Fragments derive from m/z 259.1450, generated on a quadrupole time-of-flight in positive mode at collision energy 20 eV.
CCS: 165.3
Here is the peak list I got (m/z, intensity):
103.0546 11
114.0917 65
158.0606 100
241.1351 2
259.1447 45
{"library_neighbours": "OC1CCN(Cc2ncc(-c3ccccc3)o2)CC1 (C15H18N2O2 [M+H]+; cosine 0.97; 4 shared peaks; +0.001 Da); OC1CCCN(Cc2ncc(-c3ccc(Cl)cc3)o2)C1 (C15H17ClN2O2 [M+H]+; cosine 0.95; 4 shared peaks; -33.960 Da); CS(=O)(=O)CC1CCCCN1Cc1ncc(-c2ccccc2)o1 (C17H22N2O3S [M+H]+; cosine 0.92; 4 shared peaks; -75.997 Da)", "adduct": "[M+H]+", "formula": "C15H18N2O2", "rdbe": "8", "smiles": "OC1CCCN(Cc2ncc(-c3ccccc3)o2)C1"}
